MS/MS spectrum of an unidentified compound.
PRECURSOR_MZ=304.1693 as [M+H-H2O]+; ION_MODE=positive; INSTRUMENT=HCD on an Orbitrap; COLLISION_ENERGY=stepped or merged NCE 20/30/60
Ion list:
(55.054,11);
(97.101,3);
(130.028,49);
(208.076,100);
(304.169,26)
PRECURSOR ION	C21H22NO+
FORMULA	C21H23NO2
RDBE	11
SMILES	CC1CCC(N2C(=O)c3ccccc3C2(O)c2ccccc2)CC1
